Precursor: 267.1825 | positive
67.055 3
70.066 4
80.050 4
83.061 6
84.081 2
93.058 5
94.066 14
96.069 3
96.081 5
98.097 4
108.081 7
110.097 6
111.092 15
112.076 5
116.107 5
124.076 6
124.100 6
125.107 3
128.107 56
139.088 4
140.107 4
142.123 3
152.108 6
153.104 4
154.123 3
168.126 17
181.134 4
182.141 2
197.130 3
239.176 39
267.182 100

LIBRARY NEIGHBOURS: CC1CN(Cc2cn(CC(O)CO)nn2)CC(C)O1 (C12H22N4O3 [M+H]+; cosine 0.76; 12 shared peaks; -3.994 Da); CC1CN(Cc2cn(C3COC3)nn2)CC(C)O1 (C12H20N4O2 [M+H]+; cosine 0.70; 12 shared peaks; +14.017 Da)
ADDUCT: [M+H]+
CANDIDATE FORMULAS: C10H23FN4O3 (-0.7 ppm), C11H27N2O3P (-2.7 ppm), C13H22N4O2 (+3.6 ppm); 7 CHNOPSFCl formulas within 10 ppm
FORMULA: C13H22N4O2
PRECURSOR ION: C13H23N4O2+
FRAGMENTS: 128.107 C7H14NO+, 110.097 C7H12N+, 108.081 C7H10N+, 94.066 C6H8N+, 93.058 C6H7N+
RDBE: 5
GROUPS: tertiary amine, morpholine
SMILES: CC1CN(Cc2cn(C3CCOC3)nn2)CC(C)O1
INSTRUMENT: Bruker timsTOF Pro 2
COLLISION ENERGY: stepped 20/40/60 eV
CCS: 167.2
